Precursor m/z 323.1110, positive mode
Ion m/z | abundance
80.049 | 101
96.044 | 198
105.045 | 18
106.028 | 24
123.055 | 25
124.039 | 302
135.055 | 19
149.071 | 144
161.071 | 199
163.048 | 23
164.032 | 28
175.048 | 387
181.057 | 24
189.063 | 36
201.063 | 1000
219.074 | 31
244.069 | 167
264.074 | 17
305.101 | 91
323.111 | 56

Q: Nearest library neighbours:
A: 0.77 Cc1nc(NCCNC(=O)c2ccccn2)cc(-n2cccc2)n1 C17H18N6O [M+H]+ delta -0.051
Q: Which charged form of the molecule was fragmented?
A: [M+H]+
Q: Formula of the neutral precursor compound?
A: C15H13F3N4O
Q: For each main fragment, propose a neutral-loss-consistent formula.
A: 244.069 C10H9F3N3O+, 201.063 C9H8F3N2+, 175.048 C7H6F3N2+, 161.071 C9H9N2O+, 149.071 C8H9N2O+
Q: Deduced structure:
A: O=C(NC1CN(c2cc(C(F)(F)F)ccn2)C1)c1ccccn1
Q: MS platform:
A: Orbitrap ID-X
Q: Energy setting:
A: 45% (normalized)
